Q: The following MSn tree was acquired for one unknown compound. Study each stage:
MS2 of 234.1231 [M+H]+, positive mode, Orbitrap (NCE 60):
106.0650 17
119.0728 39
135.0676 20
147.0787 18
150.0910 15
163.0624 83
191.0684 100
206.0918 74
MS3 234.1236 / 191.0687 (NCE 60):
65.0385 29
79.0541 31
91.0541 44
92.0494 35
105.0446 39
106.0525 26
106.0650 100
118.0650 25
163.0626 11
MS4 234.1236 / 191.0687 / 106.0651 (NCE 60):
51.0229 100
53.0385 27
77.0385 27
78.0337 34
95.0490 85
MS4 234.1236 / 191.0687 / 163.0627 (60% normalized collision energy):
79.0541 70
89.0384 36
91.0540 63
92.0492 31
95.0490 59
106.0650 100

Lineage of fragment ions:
C12H16N3O2+, minus C3H7 gives C9H9N3O2+, minus N2 gives C9H9NO2+
- Suggest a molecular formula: C12H15N3O2
- SMILES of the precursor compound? CCc1cc(C(=O)O)c2c(C)nn(CC)c2n1
